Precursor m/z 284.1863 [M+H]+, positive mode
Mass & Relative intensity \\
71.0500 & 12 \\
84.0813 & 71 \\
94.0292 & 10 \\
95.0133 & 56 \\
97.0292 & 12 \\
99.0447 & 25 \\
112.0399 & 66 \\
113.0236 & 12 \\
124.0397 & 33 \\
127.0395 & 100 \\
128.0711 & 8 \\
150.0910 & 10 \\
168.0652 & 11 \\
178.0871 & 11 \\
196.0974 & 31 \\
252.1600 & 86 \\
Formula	C15H25NO4
Diagnostic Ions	84.0813 = tetrahydropyridinium (piperidine type)
Rdbe	4
Groups	ester, amide, methoxy, piperidine
Smiles	C1CC(OCC(C)C)CCN1C(=O)C1CC1C(=O)OC
Instrument	Bruker timsTOF Pro 2
Collision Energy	40 eV
